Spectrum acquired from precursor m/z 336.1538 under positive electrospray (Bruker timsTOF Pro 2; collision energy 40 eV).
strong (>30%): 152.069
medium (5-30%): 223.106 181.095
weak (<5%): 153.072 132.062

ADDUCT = [M+H]+
FORMULA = C14H20F3N3O3
SMILES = CC(=O)N1CC(C(=O)NC2CCC(C(F)(F)F)N(C(C)=O)C2)C1
